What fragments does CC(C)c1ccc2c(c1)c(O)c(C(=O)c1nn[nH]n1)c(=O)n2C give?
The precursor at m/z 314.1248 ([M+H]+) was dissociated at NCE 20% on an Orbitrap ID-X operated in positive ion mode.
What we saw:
mz_array = { 173.0376, 220.0607, 244.0967, 257.1044, 258.1124, 262.1072, 286.1203 };
intensity_array = { 10, 5, 31, 11, 45, 100, 4 };
annotation = ["", "", "C14H14NO3+", "", "", "", ""]
